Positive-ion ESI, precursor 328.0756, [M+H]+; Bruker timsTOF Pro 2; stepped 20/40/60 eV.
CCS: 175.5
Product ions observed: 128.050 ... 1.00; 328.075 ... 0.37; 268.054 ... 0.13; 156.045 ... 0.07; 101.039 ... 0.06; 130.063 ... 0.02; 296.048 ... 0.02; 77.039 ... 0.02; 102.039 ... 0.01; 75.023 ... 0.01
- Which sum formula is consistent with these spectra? C16H13N3O3S
- Elucidated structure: COC(=O)Cc1csc(NC(=O)c2ccc3ccccc3n2)n1
